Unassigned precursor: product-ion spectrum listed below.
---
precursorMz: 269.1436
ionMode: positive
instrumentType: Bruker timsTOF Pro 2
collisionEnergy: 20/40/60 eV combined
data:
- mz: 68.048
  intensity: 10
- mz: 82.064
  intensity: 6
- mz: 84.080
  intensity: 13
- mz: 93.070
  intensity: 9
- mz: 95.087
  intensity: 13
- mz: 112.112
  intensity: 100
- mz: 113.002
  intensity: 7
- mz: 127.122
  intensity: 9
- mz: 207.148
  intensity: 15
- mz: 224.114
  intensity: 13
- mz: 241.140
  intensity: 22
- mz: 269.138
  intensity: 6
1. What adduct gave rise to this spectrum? [M+H]+
2. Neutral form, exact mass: 268.1358
3. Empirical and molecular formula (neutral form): C12H20N4OS
4. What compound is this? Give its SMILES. CCc1nnsc1C(=O)N1CCCCC1C(C)N
